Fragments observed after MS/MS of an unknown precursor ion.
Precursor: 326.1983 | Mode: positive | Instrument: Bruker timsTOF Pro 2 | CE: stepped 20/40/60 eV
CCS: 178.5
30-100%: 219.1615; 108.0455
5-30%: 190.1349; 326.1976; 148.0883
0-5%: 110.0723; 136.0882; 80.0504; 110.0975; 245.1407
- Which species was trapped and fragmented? [M+H-H2O]+
- Give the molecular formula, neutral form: C18H25N5O2
- What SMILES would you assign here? Cc1cc(N2CC(N3CC(C(=O)N(C)C)CC3=O)C2)nc(C2CC2)n1
